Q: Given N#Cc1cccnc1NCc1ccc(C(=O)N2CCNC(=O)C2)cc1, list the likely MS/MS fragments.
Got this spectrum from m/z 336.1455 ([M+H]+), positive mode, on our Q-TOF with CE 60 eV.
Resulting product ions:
-----
{89.0391, 38}
{90.0469, 100}
{91.0541, 59}
{103.0302, 18}
{105.0344, 8}
{105.0582, 7}
{105.0711, 7}
{115.0552, 18}
{117.0573, 9}
{118.0422, 65}
{118.0659, 11}
{120.0807, 6}
{130.0413, 8}
{132.0813, 7}
{160.0767, 9}
{161.0845, 9}
{189.1028, 23}
{193.0661, 10}
{207.0805, 12}
{208.0879, 45}
-----
CCS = 178.1
